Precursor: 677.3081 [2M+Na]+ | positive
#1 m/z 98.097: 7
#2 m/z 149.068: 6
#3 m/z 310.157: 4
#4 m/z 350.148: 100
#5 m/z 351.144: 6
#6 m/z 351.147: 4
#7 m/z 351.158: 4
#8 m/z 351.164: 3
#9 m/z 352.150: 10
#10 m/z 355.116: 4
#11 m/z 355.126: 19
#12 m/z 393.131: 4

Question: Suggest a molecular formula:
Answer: C18H21N3O3
Question: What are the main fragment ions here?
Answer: 350.148 C18H21N3NaO3+, 149.068 C6H10N2NaO+, 98.097 C6H12N+
Question: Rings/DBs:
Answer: 10
Question: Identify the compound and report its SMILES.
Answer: O=C1NCc2ccc(NC(=O)C3CC(=O)N(C4CCCC4)C3)cc21
Question: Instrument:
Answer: Bruker timsTOF Pro 2
Question: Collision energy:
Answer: 20/40/60 eV combined
Question: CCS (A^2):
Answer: 247.8
